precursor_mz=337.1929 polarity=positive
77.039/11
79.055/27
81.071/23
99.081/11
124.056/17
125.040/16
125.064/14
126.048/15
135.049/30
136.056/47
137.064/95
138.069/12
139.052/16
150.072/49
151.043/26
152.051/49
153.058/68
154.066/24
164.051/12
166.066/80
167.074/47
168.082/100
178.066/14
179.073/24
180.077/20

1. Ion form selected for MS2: [M+H]+
2. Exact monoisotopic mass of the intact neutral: 336.1849
3. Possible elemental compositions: C19H29O3P (+0.6 ppm), C15H26F2N2O4 (-1.3 ppm), C18H25FN2O3 (+2.1 ppm); 33 CHNOPSFCl formulas within 10 ppm
4. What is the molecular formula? C18H25FN2O3
5. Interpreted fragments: 168.082 C9H11FNO+, 166.066 C9H9FNO+, 137.064 C8H8FN+
6. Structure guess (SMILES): COc1cc(N2CCN(C(=O)C3CCCOC3C)CC2)ccc1F
7. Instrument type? Bruker timsTOF Pro 2
8. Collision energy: 60 eV
9. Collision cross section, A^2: 183.7
